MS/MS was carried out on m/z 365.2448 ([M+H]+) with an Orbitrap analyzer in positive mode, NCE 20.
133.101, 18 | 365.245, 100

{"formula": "C21H28N6", "precursor_ion": "C21H29N6+", "groups": "tertiary amine, benzene ring, piperazine", "smiles": "CCc1nnc2cc(N3CCN(Cc4ccc(C(C)C)cc4)CC3)cnn12"}
